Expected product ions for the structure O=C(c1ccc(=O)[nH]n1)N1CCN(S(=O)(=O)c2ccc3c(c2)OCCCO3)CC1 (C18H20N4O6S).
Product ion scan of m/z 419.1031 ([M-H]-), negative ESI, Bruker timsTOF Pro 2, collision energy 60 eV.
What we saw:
abundant, 30-100%:
95.0258 [C4H3N2O-],108.0222,164.0469 [C7H6N3O2-],228.0333 [C9H10NO4S-]
less abundant, 5-30%:
94.0302 [C5H4NO-],123.0086,124.0166,171.9840
Ion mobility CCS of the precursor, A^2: 184.9
